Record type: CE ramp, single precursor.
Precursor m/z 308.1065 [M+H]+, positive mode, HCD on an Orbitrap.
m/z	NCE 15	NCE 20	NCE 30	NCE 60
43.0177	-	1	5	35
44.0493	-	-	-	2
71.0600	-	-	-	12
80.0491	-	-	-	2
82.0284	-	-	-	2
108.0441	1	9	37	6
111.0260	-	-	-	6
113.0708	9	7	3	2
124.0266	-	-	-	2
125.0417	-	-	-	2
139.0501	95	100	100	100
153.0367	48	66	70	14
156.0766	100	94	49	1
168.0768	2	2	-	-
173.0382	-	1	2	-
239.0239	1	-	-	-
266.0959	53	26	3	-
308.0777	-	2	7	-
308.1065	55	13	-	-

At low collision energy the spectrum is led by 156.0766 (C6H10N3O2+); at high energy, 139.0501 (C6H7N2O2+) takes over.
{"formula": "C14H17N3O3S", "smiles": "COc1nn(C)cc1C(=O)NCCc1ccc(C(C)=O)s1"}
